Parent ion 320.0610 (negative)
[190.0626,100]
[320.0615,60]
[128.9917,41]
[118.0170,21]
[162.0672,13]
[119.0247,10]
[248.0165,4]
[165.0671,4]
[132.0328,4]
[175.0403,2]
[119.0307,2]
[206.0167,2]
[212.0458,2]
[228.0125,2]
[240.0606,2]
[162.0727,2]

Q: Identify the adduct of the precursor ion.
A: [M-H]-
Q: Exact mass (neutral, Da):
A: 321.0680
Q: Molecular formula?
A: C15H13ClFN3O2
Q: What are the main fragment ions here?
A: 190.0626 C9H8N3O2-; 162.0672 C8H8N3O-; 128.9917 C6H3ClF-; 119.0247 C6H3N2O-
Q: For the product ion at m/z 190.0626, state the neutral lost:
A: C6H4ClF
Q: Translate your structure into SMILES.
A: CN(C)C(=O)c1cc(NC(=O)c2cc(F)cc(Cl)c2)ccn1
Q: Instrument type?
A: Bruker timsTOF Pro 2
Q: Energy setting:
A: 40 eV
Q: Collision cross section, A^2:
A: 176.7
